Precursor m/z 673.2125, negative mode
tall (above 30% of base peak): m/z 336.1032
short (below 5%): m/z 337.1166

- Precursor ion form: [2M-H]-
- From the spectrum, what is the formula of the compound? C15H19N3O4S
- Calc. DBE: 8
- Instrument: Bruker timsTOF Pro 2
- Which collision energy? 20 eV
- Collision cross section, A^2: 245.0
